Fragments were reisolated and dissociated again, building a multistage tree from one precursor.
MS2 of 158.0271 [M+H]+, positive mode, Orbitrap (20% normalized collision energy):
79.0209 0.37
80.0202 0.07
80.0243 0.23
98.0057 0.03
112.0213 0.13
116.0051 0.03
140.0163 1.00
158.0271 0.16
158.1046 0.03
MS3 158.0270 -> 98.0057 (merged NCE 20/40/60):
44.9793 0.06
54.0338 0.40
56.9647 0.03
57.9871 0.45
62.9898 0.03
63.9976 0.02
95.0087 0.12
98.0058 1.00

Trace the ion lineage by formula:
C6H8NO2S+ -(C2H4O2)-> C4H4NS+
Give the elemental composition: C6H7NO2S
Exam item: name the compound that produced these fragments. 3-(2-Thiazolyl)propionic acid
Structure, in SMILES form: O=C(O)CCc1nccs1
